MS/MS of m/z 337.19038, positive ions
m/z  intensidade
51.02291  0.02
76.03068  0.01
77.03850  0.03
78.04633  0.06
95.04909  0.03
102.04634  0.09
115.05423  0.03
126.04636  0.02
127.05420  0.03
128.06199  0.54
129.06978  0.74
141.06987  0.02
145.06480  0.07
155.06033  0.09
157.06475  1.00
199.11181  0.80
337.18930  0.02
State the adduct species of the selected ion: [M+H]+. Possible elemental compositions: C18H28ClF3 (-0.2 ppm), C16H24F4N2O (+1.9 ppm), C21H24N2O2 (-2.0 ppm), C13H26ClFN6O (-2.9 ppm), C8H23F3N8O3 (-4.2 ppm); 16 CHNOPSFCl formulas within 5 ppm. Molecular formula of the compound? C21H24N2O2. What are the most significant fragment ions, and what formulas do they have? 199.11181 C14H15O+, 157.06475 C11H9O+, 129.06978 C10H9+. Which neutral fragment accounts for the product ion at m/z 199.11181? C7H10N2O. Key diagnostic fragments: 77.03850 = phenyl. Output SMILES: CC(C)Oc1ccc2ccccc2c1CNCCOc1ccccn1. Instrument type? Orbitrap ID-X, MSn scans merged into one pseudo-MS2. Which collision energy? stepped or merged NCE 15/20/40/60.
